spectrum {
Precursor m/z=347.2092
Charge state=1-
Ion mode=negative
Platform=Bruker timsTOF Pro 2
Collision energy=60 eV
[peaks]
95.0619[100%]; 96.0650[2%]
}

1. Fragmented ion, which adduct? [M-H]-
2. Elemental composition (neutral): C18H28N4O3
3. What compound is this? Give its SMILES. C1CCC(n2nc(C)cc2C)CN1C1CCCCN(CC(=O)O)C1=O
